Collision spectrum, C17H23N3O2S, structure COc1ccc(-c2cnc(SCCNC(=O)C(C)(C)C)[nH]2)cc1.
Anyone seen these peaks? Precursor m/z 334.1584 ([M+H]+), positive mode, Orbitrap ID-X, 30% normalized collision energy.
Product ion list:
207.0587(7)[C10H11N2OS+] 128.1067(100)[C7H14NO+]
